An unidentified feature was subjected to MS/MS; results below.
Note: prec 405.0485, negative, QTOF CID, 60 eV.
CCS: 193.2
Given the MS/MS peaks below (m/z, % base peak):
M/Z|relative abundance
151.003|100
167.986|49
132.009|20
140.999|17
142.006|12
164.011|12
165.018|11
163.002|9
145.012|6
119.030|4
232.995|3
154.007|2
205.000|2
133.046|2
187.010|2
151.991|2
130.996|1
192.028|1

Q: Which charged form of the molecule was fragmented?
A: [M-H]-
Q: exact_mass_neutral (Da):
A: 406.0554
Q: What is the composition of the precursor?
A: C19H15ClFN2O3S-
Q: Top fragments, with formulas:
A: 167.986 C7H3ClNO2-, 163.002 C9H4FS-, 151.003 C8H4FS-, 145.012 C9H5S-, 142.006 C6H5ClNO-, 132.009 C7H2NO2-
Q: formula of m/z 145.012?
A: C9H5S-
Q: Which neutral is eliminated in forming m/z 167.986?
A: C12H12FNOS
Q: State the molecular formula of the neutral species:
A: C19H16ClFN2O3S
Q: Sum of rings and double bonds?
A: 12
Q: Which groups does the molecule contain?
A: amide, methoxy, benzene ring, thiophene, aryl fluoride, aryl chloride
Q: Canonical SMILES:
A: COc1ccc(Cl)cc1NC(=O)CN(C)C(=O)c1cc2c(F)cccc2s1
